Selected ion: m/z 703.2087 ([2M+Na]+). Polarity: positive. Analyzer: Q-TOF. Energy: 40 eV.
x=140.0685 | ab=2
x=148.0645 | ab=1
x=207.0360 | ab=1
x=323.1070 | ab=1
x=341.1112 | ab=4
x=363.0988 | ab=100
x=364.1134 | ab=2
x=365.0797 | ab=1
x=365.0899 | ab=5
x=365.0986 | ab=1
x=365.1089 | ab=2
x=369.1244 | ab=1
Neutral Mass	340.1093
Formula	C15H20N2O5S
Precursor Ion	C30H40N4NaO10S2+
Fragments	363.0988 C15H20N2NaO5S+
Smiles	C1C(CNC(=O)c2cc(C)cc(C(=O)O)c2)CCN1S(C)(=O)=O
Name	3-{[(1-methanesulfonylpyrrolidin-3-yl)methyl]carbamoyl}-5-methylbenzoic acid
